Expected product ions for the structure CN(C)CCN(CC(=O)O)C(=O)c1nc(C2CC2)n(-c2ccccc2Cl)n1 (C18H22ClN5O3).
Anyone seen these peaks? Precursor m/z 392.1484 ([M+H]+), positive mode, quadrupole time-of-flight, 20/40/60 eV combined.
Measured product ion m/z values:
strong (>30%): 246.044 [C12H9ClN3O+] 303.102 [C15H16ClN4O+] 347.092 [C16H16ClN4O3+] 392.150 [C18H23ClN5O3+]
medium (5-30%): 111.000 [C6H4Cl+] 151.007 179.002 319.097 [C15H16ClN4O2+]
weak (<5%): 99.001 139.006 264.055 289.086 [C14H14ClN4O+] 290.073
Collision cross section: 193.6
